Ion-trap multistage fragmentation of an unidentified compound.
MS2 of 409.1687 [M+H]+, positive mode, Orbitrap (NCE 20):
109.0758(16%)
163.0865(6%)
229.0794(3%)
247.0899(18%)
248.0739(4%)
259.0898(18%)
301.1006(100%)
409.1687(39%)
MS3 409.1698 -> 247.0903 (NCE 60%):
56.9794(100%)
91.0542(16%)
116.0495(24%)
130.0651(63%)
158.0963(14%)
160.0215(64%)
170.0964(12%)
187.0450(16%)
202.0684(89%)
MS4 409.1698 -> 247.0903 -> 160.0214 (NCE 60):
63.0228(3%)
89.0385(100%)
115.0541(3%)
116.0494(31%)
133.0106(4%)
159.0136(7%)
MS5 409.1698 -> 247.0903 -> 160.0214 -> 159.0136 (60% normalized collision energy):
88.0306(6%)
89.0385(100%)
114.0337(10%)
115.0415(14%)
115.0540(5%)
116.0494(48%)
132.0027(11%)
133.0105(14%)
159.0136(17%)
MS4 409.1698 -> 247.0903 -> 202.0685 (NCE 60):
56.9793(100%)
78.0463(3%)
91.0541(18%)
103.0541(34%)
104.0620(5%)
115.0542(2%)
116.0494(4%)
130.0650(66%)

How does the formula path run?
C22H25N4O2S+ -(C9H10N2O)-> C13H15N2OS+ -(C4H9NO)-> C9H6NS+ -(H)-> C9H5NS+
C22H25N4O2S+ -(C9H10N2O)-> C13H15N2OS+ -(CH3NO)-> C12H12NS+
What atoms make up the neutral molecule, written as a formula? C22H24N4O2S
Structure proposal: CC(C)c1ccc(-c2nc(C(=O)NCCC(=O)NCc3cccnc3)cs2)cc1
